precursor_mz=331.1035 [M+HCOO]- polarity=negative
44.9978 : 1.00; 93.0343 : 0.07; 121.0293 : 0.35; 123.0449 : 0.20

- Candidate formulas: C13H18O7 (+0.2 ppm), C10H19FO8 (-3.8 ppm), C12H13F3N4O (+4.0 ppm), C14H14N4O3 (-4.5 ppm); 19 CHNOPSFCl formulas within 5 ppm
- What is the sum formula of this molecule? C13H18O7
- Peak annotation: 123.0449 C7H7O2-, 121.0293 C7H5O2-, 93.0343 C6H5O-, 44.9978 CHO2-
- Compound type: Organooxygen compounds / Carbohydrates and carbohydrate conjugates
- Which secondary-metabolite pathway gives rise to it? Shikimates and Phenylpropanoids > Phenolic acids (C6-C1) > Simple phenolic acids
- Structural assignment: OCc1ccccc1OC1OC(CO)C(O)C(O)C1O
- Name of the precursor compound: salicin
- What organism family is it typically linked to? Salicaceae
- Which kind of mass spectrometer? Orbitrap ID-X
- Which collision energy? NCE 60
